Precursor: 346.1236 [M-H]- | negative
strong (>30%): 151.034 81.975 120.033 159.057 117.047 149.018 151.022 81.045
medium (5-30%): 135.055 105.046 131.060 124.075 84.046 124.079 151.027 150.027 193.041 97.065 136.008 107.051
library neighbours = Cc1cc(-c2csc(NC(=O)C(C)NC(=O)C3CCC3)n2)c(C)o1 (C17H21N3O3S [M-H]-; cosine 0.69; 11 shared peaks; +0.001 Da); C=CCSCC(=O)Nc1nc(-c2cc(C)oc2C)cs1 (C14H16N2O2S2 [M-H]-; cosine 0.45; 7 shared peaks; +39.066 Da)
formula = C17H21N3O3S
precursor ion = C17H20N3O3S-
fragments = 151.034 C7H7N2S-, 149.018 C7H5N2S-, 120.033 C6H4N2O-, 81.975 C3NS-, 81.045 C4H5N2-
smiles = Cc1cc(-c2csc(NC(=O)CCCNC(=O)C3CC3)n2)c(C)o1
instrument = Bruker timsTOF Pro 2
collision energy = 60 eV
ccs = 187.1
